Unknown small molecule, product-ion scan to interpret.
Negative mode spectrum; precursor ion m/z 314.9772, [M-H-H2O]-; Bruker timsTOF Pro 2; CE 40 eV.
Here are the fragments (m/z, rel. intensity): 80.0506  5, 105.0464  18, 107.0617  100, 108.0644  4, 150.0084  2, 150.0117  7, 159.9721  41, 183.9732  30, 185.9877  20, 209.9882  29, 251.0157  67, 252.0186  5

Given [M-H-H2O]-, one obtains M = 314.9772 + 19.0178 = 333.9950 Da.
Candidate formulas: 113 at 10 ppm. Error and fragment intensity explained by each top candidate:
C12H12Cl2N2O3S +1.4 ppm, 97%
C11H12ClN2O4PS +1.9 ppm, 97%
C9H13Cl2FN2O4S -2.0 ppm, 97%
C9H11N4O4PS2 -2.7 ppm, 99%
C10H11ClN4O3S2 -3.2 ppm, 99%
Coverage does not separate C12H12Cl2N2O3S from C9H11N4O4PS2; the formula is C12H12Cl2N2O3S (+1.4 ppm, RDBE 7).
Top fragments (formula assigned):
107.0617 C6H7N2-, loss of C6H2Cl2O2S
105.0464 C6H5N2-, loss of C6H4Cl2O2S
80.0506 C5H6N-, loss of C7H3Cl2NO2S
The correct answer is 3,4-dichloro-N-(3-cyanooxolan-3-yl)-N-methylbenzene-1-sulfonamide, C12H12Cl2N2O3S, SMILES CN(C1(C#N)CCOC1)S(=O)(=O)c1ccc(Cl)c(Cl)c1.
